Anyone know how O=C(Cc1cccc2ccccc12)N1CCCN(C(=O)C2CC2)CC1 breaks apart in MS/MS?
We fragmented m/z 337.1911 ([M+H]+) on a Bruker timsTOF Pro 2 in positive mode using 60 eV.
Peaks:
M/Z,rel. int. %
69.034,4
101.108,23
115.055,24
126.092,3
141.070,100
Ion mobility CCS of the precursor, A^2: 177.9
